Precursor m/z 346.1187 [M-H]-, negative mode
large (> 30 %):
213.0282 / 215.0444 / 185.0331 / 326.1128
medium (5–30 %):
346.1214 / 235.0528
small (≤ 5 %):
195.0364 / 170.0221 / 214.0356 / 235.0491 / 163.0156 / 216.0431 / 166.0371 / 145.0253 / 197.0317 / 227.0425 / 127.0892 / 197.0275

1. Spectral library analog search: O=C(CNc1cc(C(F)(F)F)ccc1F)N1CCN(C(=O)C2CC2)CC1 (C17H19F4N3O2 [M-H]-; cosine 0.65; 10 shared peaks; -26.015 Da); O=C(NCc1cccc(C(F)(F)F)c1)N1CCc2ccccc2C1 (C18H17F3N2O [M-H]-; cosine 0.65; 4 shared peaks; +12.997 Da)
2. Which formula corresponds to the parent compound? C15H17F4N3O2
3. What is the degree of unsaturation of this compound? 7
4. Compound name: 1-(2-{[2-fluoro-5-(trifluoromethyl)phenyl]amino}acetyl)piperidine-3-carboxamide
5. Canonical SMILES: NC(=O)C1CCCN(C(=O)CNc2cc(C(F)(F)F)ccc2F)C1
6. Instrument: Bruker timsTOF Pro 2
7. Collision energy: 20/40/60 eV combined
8. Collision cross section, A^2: 172.9
